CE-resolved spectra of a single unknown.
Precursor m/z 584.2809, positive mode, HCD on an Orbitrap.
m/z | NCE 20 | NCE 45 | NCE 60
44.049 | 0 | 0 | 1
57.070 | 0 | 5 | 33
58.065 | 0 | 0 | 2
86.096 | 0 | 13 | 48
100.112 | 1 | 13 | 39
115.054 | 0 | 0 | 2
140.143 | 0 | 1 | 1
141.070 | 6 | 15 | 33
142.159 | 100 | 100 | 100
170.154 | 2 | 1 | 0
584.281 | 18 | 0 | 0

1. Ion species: [M+H]+
2. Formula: C33H43Cl2N3O2
3. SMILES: CC(C)CN(CC(=O)N1CCN(CC(OCc2ccc3ccccc3c2)c2ccc(Cl)cc2Cl)CC1)CC(C)C
